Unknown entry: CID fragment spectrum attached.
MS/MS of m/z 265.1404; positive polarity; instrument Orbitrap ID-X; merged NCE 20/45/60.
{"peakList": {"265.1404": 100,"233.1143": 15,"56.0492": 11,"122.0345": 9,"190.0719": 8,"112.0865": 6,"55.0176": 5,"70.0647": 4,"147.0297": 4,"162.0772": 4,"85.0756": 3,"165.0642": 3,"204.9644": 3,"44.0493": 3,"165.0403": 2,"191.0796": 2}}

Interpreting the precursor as [M+H]+ gives M = 265.1404 - 1.0073, i.e. 264.1331 Da.
Filtering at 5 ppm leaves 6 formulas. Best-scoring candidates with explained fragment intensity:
C11H24N2OS2 +0.4 ppm, 74%
C11H16N6O2 -1.3 ppm, 96%
C13H19F3O2 -2.2 ppm, 23%
C10H20N2O6 +3.7 ppm, 32%
Peak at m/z 162.0772: consistent with C7H8N5+ from C11H16N6O2, impossible for C11H24N2OS2.
We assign C11H16N6O2, which fits the MS/MS peaks best (-1.3 ppm; RDBE = 7).
Breaking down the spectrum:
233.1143 C10H13N6O+, loss of methanol (CH4O)
190.0719 C8H8N5O+, loss of C3H9NO
147.0297 C6H3N4O+, loss of C5H14N2O
70.0647 C4H8N+, loss of C7H9N5O2
56.0492 C3H6N+, loss of C8H11N5O2
In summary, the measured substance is COCc1cc(=O)n2[nH]c(N3CCNCC3)nc2n1, of composition C11H16N6O2.
